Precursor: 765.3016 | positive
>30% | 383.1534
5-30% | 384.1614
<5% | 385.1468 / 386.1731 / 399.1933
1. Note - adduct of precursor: [2M+H]+
2. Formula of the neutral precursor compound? C20H22N4O2S
3. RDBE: 12
4. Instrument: Bruker timsTOF Pro 2
5. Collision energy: 40 eV
